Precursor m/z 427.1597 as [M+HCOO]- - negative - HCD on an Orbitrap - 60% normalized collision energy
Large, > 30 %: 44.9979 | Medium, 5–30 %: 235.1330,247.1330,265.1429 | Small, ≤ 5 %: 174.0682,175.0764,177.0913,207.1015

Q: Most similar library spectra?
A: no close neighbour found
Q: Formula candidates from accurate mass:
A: C11H21F3N10S (-2.2 ppm), C13H24F6N4S (-2.9 ppm), C19H26O8 (-3.3 ppm), C15H22F4N4O3 (-3.4 ppm), C14H23N8O3P (-4.1 ppm); 46 CHNOPSFCl formulas within 5 ppm
Q: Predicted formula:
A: C19H26O8
Q: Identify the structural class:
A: Lipids and lipid-like molecules > Prenol lipids > Sesquiterpenoids
Q: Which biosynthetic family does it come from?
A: Terpenoids / Sesquiterpenoids / Trichothecane sesquiterpenoids
Q: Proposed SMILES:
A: CC(=O)OCC12CC(OC(C)=O)C(C)=CC1OC1C(O)C(O)C2(C)C12CO2
